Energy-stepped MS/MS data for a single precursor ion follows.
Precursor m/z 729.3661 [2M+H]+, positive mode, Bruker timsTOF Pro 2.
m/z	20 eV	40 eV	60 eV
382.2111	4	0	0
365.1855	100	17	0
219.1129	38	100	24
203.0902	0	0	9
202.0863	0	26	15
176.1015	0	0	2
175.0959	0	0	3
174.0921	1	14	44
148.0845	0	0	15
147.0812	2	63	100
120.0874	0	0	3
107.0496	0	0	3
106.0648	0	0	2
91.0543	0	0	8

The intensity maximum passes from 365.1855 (C22H25N2O3+) at low energy to 147.0812 (C10H11O+) at high energy.
Which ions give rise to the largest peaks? 365.1855 C22H25N2O3+; 219.1129 C12H15N2O2+; 202.0863 C12H12NO2+; 174.0921 C11H12NO+; 147.0812 C10H11O+
Deduce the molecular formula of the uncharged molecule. C22H24N2O3
Q: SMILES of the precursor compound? C(C(=O)NC1CCCOc2ccccc21)c1ccc(NC(=O)C2CC2)cc1
